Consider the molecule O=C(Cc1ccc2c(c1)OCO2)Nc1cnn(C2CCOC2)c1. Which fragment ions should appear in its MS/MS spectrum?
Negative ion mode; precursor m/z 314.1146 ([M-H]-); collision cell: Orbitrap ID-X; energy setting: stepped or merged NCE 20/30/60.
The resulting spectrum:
314.1148   100.0 C16H16N3O4- | 152.0823   4.4 C7H10N3O- | 151.0399   3.6 C8H7O3- | 135.0450   26.2 C8H7O2- | 133.0296   15.3 C8H5O2- |
109.0292   3.3 C6H5O2- | 108.0202   20.6 C4H2N3O- | 107.0502   24.5 C7H7O- | 93.0345   7.9 C6H5O- | 89.0396   2.7 C7H5- |
65.0395   3.2 C5H5- | 65.0031   2.2
